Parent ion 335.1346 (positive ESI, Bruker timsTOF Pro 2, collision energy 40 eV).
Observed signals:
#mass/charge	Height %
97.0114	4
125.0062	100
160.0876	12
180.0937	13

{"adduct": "[M+H]+", "neutral_mass": "334.1264", "precursor_ion": "C16H20FN4OS+", "fragments": "180.0937 C9H11FN3+; 125.0062 C6H5OS+", "formula": "C16H19FN4OS", "rdbe": "9", "groups": "amide; aniline nitrogen; pyrrolidine; thiophene", "smiles": "c1scc(C)c1C(=O)N(C)CC1CC(F)CN1c1cccnn1"}
